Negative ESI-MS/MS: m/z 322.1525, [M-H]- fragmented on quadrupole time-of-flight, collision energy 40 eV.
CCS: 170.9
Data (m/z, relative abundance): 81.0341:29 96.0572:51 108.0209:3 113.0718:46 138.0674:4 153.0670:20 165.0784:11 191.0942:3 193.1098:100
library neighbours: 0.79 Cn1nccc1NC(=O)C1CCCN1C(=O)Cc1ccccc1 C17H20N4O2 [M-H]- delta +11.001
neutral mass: 323.1594
candidate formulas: C14H21N5O4 (+1.3 ppm), C12H26N3O5P (-3.8 ppm), C13H24F2N3O2P (+7.3 ppm), C14H26FNO4S (+9.7 ppm); 26 CHNOPSFCl formulas within 10 ppm
formula: C14H21N5O4
precursor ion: C14H20N5O4-
fragments: 193.1098 C9H13N4O-; 153.0670 C7H9N2O2-; 113.0718 C5H9N2O-; 96.0572 C4H6N3-; 81.0341 C5H5O-
smiles: CC(C)NC(=O)N1CCCC1C(=O)Nc1ccn(CC(=O)O)n1
name: 2-{3-[(2S)-1-[(propan-2-yl)carbamoyl]pyrrolidine-2-amido]-1H-pyrazol-1-yl}acetic acid
